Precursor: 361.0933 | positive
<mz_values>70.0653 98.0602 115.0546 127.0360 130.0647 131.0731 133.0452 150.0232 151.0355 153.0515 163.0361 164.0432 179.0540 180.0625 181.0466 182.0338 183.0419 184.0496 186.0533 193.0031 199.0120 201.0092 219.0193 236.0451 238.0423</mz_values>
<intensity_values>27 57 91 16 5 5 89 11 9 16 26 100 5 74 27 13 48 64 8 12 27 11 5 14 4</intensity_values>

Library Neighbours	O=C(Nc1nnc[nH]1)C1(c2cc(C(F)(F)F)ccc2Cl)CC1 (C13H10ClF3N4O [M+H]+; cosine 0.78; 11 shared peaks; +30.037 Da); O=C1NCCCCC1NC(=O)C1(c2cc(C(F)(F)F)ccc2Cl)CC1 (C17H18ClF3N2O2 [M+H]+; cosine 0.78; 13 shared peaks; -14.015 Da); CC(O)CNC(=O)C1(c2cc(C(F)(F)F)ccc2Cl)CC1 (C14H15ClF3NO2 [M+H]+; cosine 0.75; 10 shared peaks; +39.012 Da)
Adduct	[M+H]+
Formula	C16H16ClF3N2O2
Precursor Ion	C16H17ClF3N2O2+
Fragments	236.0451 C10H10ClF3N+, 199.0120 C10H6ClF2+, 184.0496 C10H7F3+, 183.0419 C10H6F3+, 164.0432 C10H6F2+, 115.0546 C9H7+, 98.0602 C5H8NO+, 70.0653 C4H8N+
Diagnostic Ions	70.0653 = pyrrolinium (proline/pyrrolidine immonium)
Groups	amide, lactam, benzene ring, trifluoromethyl, aryl chloride
Smiles	CN1CC(C(=O)NC2(c3cc(C(F)(F)F)ccc3Cl)CC2)CC1=O
Instrument	Bruker timsTOF Pro 2
Collision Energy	60 eV
Ccs	180.3
